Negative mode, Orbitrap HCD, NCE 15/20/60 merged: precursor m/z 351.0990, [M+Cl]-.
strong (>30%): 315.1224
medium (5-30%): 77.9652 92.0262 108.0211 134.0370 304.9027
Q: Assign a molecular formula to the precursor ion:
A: C18H20ClO5-
Q: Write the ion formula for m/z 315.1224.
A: C18H19O5-
Q: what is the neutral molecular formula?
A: C18H20O5
Q: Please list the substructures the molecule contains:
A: ketone, phenol, methoxy, benzene ring
Q: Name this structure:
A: Loureirin B
Q: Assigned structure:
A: COc1cc(OC)c(CCC(=O)c2ccc(O)cc2)c(OC)c1
